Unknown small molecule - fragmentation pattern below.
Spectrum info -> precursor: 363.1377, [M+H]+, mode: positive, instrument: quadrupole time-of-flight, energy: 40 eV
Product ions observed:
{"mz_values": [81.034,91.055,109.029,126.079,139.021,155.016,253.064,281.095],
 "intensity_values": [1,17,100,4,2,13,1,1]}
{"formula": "C18H22N2O4S", "groups": "amide; sulfonamide; benzene ring; furan", "smiles": "Cc1ccc(S(=O)(=O)N2CCCN(C(=O)c3occc3C)CC2)cc1"}
